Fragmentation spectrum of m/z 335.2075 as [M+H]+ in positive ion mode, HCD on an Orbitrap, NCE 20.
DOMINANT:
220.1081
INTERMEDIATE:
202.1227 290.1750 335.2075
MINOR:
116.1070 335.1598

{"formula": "C17H26N4O3", "precursor_ion": "C17H27N4O3+", "fragments": "220.1081 C11H14N3O2+", "smiles": "CC1CN(C(=O)NCc2cccc(N3CCOCC3)n2)C(C)CO1"}
